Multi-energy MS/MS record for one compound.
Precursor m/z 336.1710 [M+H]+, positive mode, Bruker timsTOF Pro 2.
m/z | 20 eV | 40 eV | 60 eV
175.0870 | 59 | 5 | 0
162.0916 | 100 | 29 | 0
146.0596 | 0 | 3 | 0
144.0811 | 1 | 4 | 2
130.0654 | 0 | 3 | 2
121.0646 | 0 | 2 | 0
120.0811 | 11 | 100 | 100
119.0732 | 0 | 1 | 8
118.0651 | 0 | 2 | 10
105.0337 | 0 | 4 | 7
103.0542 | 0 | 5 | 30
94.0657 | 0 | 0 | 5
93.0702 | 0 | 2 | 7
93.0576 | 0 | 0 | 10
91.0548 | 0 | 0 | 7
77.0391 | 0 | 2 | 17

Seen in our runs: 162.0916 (C10H12NO+) tops the low-energy scan, 120.0811 (C8H10N+) tops the high-energy scan.
Question: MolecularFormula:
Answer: C20H21N3O2
Question: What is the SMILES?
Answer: CC(=O)Nc1cccc(C(C)NCc2cc(-c3ccccc3)on2)c1
